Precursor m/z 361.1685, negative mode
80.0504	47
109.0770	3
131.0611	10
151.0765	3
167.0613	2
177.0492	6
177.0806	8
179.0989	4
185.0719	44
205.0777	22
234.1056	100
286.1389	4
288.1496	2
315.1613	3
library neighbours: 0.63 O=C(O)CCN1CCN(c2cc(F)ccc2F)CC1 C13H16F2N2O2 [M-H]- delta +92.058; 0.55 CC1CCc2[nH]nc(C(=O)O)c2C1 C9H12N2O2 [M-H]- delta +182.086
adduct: [M+HCOO]-
formula: C17H21FN4O
fragments: 286.1389 C16H17FN3O-, 234.1056 C12H13FN3O-, 185.0719 C11H9N2O-, 131.0611 C8H7N2-, 80.0504 C5H6N-
smiles: C1CCC1(C#N)CNC(=O)NC1CCN(c2ccccc2F)C1
instrument: Bruker timsTOF Pro 2
collision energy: 40 eV
ccs: 188.4
